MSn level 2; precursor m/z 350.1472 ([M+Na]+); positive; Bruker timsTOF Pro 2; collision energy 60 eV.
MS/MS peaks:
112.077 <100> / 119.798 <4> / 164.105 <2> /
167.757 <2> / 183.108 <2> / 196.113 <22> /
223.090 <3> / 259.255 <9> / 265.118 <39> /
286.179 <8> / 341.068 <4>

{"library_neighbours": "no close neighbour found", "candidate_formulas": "C18H21N3O3 (-1.0 ppm), C13H24F3N3OS (-3.8 ppm), C12H23F2N3O5 (-7.9 ppm), C13H27FNO5P (-9.5 ppm), C13H27ClFN3OS (+9.9 ppm); 36 CHNOPSFCl formulas within 10 ppm", "formula": "C18H21N3O3", "name": "2-(methoxymethyl)-N-methyl-1-(quinoline-2-carbonyl)pyrrolidine-2-carboxamide", "smiles": "CNC(=O)C1(COC)CCCN1C(=O)c1ccc2ccccc2n1"}
